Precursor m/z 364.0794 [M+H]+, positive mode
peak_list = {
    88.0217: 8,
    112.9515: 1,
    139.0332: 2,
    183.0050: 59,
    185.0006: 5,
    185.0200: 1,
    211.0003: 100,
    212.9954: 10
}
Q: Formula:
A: C16H17N3O3S2
Q: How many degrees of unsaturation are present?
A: 10
Q: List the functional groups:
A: amide, methoxy, benzene ring, thiophene, thiazole
Q: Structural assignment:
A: COc1ccc(OC)c(NC(=O)c2cc3sc(N(C)C)nc3s2)c1
Q: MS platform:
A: Bruker timsTOF Pro 2
Q: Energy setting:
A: 40 eV
Q: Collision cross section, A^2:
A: 186.2
